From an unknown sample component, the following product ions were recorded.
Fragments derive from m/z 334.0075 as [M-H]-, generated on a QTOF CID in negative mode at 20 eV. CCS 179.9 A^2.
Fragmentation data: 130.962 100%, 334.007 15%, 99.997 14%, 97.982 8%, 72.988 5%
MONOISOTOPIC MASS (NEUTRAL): 335.0147. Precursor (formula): C12H8N5O3S2-. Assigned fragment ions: 99.997 C2H2N3S-, 97.982 C2N3S-. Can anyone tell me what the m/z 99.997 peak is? C2H2N3S-. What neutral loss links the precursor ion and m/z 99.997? C10H6N2O3S. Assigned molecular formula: C12H9N5O3S2. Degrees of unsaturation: 11. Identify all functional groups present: aniline nitrogen, thioether, benzene ring. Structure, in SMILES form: Nc1nnc(SCc2nc(-c3ccc4c(c3)OCO4)no2)s1.
